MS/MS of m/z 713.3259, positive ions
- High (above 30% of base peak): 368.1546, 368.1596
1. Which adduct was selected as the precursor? [2M+Na]+
2. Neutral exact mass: 345.1689
3. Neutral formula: C18H23N3O4
4. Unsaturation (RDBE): 9
5. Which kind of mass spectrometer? Bruker timsTOF Pro 2
6. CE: 40 eV
7. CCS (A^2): 255.2
